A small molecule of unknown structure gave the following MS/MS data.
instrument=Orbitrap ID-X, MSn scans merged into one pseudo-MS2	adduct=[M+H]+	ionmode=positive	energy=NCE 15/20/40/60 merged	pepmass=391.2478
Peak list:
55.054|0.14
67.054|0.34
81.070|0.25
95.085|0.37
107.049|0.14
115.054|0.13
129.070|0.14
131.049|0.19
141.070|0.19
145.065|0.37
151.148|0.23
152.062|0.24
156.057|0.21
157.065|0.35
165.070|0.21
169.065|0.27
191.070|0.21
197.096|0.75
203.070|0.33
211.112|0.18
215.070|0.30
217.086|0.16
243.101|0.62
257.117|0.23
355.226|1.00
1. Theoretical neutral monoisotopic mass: 390.2406
2. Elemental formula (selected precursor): C23H35O5+
3. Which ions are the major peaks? 355.226 C23H31O3+, 243.101 C15H15O3+, 197.096 C14H13O+, 145.065 C10H9O+, 95.085 C7H11+
4. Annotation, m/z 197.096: C14H13O+
5. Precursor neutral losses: H4O2 (two waters) to 355.226
6. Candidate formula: C23H34O5
7. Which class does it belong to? Phenoxyacetic acid derivatives
8. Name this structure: Treprostinil
9. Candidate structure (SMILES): CCCCCC(O)CCC1C(O)CC2Cc3c(cccc3OCC(=O)O)CC21
